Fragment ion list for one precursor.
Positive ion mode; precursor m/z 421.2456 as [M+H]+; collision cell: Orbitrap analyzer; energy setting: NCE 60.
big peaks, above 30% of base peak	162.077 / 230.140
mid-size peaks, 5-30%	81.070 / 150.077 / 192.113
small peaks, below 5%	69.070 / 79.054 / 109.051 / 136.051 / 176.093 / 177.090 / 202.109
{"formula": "C22H28N8O", "smiles": "Cc1cc(N2CCC(COc3ccc4nc(C(C)(C)C)cn4n3)CC2)n2ncnc2n1"}
